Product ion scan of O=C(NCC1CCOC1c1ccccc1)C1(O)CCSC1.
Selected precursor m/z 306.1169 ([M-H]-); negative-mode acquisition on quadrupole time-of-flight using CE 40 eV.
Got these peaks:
ions:
- [101.007, 100]
- [148.078, 98]
- [131.050, 62]
- [103.056, 54]
- [74.992, 21]
- [73.012, 16]
- [119.051, 12]
- [72.975, 10]
- [260.127, 7]
- [278.091, 6]
- [146.027, 5]
- [117.076, 3]
CCS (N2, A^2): 174.5
